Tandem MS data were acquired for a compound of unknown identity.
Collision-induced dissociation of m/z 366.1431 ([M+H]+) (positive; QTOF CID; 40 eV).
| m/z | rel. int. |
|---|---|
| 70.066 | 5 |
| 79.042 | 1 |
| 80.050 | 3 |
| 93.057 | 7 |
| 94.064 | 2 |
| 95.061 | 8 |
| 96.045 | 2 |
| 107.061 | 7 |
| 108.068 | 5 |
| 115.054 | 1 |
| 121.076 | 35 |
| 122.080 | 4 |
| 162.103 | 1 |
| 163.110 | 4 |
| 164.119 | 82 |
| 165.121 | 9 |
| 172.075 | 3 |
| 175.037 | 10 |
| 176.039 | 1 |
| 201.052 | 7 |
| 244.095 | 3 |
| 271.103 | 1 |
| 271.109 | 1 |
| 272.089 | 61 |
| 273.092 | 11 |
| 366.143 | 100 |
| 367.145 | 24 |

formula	C18H18F3N3O2
rdbe	10
smiles	O=C(Cc1ccc(OC(F)(F)F)cc1)N1CCN(c2ccncc2)CC1
